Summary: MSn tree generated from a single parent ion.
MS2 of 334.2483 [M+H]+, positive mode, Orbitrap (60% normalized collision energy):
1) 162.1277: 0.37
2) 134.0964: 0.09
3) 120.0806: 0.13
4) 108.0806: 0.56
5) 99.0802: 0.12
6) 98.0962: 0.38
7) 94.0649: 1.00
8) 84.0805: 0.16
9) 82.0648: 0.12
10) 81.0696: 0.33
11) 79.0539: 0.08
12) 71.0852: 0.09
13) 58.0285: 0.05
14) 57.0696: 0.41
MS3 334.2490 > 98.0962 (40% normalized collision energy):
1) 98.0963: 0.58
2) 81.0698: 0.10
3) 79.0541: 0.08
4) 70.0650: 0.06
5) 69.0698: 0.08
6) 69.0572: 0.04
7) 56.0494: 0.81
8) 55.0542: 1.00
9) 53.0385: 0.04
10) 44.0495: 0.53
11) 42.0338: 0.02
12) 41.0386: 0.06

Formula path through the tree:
C19H32N3O2+ -(C13H20N2O2)-> C6H12N+
formula	C19H31N3O2
smiles	Cn1cccc1C1CCCCCN1C(=O)CNC(=O)CC(C)(C)C
